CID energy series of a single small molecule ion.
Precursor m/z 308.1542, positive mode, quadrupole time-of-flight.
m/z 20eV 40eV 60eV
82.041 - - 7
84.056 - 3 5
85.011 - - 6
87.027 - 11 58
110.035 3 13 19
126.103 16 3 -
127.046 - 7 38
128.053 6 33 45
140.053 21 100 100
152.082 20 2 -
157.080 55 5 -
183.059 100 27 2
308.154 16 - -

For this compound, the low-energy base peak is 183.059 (C8H11N2OS+) and the high-energy base peak is 140.053 (C7H10NS+).
Adduct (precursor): [M+H]+. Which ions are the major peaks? 183.059 C8H11N2OS+; 157.080 C7H13N2S+; 152.082 C7H10N3O+; 140.053 C7H10NS+; 128.053 C6H10NS+; 127.046 C6H9NS+; 126.103 C6H12N3+; 110.035 C4H4N3O+. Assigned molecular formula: C14H21N5OS. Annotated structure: Cc1nc(CCNC(=O)Nc2cnn(C(C)C)c2)sc1C.
